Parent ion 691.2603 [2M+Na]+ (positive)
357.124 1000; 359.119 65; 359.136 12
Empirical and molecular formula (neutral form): C17H22N2O3S
Which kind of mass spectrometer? Bruker timsTOF Pro 2
Collision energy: 20 eV
CCS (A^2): 272.9
